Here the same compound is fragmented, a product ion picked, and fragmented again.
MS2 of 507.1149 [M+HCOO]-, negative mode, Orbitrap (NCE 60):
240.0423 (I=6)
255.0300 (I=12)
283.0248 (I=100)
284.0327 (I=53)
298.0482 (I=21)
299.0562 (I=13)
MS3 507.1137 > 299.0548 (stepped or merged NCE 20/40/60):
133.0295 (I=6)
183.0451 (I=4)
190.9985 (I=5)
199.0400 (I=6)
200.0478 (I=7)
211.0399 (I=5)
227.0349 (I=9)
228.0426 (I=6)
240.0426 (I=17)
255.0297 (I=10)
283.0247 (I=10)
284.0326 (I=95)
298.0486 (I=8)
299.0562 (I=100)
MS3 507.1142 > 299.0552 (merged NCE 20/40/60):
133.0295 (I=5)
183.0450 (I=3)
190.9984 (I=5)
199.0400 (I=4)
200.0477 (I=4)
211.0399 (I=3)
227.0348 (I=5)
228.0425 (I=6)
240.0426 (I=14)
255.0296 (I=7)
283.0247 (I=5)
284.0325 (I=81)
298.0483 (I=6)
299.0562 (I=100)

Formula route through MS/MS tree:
C23H23O13- -(C7H12O7)-> C16H11O6-
C23H23O13- -(C7H12O7)-> C16H11O6-
FORMULA: C22H22O11
NP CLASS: Shikimates and Phenylpropanoids / Isoflavonoids
NAME: Tectoridin
SMILES: OC1C(O)C(CO)OC(Oc2cc3occ(-c4ccc(O)cc4)c(=O)c3c(O)c2OC)C1O
